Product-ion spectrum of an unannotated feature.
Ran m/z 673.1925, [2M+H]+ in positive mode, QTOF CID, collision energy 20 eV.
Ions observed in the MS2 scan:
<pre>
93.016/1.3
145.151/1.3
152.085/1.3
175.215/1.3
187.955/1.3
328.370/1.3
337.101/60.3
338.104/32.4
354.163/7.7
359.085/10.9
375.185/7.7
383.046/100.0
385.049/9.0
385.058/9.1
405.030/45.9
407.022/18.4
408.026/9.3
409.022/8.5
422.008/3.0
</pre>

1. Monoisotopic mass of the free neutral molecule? 336.0922
2. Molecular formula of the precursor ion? C32H29F4N4O8+
3. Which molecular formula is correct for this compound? C16H14F2N2O4
4. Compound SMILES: O=C(OCC1CC(F)(F)C1)c1cc(-c2ccc3c(c2)OCO3)n[nH]1
